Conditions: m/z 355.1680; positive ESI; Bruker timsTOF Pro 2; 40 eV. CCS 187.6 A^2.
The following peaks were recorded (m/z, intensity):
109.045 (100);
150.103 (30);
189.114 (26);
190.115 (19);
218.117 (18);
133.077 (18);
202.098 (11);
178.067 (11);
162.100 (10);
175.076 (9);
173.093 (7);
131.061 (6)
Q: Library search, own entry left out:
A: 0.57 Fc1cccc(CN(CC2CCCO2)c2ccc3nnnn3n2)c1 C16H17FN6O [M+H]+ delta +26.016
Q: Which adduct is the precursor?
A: [M+H]+
Q: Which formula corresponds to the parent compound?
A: C18H19FN6O
Q: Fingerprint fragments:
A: 109.045 = fluorobenzyl
Q: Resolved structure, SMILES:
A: C(c1cccc(F)c1)n1cc(C(=O)N2CCCC(c3ccn[nH]3)C2)nn1
